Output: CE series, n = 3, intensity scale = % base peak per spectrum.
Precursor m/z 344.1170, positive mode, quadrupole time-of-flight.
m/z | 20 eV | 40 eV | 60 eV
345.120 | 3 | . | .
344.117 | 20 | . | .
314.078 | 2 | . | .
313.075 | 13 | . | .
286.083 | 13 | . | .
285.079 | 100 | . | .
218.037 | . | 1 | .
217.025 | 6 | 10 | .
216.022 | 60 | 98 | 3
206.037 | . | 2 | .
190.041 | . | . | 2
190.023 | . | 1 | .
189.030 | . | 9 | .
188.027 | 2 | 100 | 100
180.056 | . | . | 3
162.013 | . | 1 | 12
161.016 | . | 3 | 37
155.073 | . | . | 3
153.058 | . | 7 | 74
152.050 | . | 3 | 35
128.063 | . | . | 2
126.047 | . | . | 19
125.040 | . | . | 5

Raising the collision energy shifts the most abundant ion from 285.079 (C16H14ClN2O+) to 188.027 (C11H7ClN+).
adduct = [M+H]+
fragments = 313.075 C17H14ClN2O2+; 285.079 C16H14ClN2O+; 216.022 C12H7ClNO+; 188.027 C11H7ClN+; 153.058 C11H7N+; 152.050 C11H6N+
formula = C18H18ClN3O2
smiles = CNC(=O)C1CCCN1C(=O)c1cncc(-c2ccc(Cl)cc2)c1
